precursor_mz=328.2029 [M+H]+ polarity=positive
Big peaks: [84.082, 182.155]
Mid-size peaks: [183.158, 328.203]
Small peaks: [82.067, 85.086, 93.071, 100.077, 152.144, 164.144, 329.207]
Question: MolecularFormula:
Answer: C19H25N3O2
Question: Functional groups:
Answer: alcohol; tertiary amine; benzene ring; pyrrolidine
Question: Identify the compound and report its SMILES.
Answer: C1CC(C2CCCCC2O)N(Cc2nnc(-c3ccccc3)o2)C1
Question: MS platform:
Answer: Bruker timsTOF Pro 2
Question: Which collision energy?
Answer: stepped 20/40/60 eV
Question: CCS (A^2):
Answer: 184.0
